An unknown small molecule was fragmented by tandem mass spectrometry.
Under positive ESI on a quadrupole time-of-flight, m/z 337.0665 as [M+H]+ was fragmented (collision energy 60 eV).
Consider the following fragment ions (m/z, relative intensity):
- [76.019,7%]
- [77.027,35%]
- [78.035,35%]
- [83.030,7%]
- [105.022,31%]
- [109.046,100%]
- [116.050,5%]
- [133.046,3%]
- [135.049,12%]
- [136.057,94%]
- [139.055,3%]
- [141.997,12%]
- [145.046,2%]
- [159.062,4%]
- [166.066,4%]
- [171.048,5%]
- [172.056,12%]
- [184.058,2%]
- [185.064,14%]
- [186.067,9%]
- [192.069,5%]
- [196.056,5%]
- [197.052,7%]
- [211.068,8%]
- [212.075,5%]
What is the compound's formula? C15H13FN2O4S. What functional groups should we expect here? ester, methoxy, aniline nitrogen, sulfonamide, benzene ring, pyridine, aryl fluoride. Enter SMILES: COC(=O)c1ccc(S(=O)(=O)N2CCc3c(F)cccc32)cn1.
